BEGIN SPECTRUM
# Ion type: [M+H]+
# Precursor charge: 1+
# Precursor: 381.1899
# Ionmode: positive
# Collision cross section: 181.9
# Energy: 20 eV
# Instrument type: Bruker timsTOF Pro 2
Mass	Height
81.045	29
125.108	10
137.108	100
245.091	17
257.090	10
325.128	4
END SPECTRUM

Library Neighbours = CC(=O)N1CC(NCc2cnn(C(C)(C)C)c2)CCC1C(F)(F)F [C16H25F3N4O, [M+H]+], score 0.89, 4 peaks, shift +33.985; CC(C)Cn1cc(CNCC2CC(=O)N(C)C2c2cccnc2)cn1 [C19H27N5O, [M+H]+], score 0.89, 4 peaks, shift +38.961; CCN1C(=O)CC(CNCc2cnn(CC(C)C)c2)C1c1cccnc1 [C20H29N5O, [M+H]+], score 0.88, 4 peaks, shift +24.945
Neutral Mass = 380.1824
Formula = C19H23F3N4O
Fragments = 325.128 C15H16F3N4O+; 257.090 C12H12F3N2O+; 245.091 C11H12F3N2O+; 125.108 C7H13N2+; 81.045 C4H5N2+
Neutral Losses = C4H8 (butene) to 325.128
Rdbe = 9
Smiles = CC(C)(C)n1cc(CNC2CCN(c3ccccc3C(F)(F)F)C2=O)cn1
